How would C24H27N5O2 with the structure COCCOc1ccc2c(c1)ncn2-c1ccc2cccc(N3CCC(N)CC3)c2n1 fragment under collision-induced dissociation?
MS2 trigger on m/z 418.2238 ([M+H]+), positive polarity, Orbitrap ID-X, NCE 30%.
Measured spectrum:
418.2238,11
401.1974,34
360.1586,2
347.1501,100
